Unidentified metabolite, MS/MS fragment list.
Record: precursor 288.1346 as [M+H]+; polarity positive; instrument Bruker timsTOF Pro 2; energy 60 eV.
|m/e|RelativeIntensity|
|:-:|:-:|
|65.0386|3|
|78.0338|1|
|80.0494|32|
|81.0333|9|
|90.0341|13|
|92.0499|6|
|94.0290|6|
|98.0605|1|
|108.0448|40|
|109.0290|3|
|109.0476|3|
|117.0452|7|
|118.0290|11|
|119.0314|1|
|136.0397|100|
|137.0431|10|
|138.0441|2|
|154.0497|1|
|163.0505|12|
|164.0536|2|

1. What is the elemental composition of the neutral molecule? C15H17N3O3
2. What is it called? (1-ethyl-5-oxopyrrolidin-3-yl)methyl imidazo[1,5-a]pyridine-7-carboxylate
3. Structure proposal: c1cc(C(=O)OCC2CC(=O)N(CC)C2)cc2cncn12
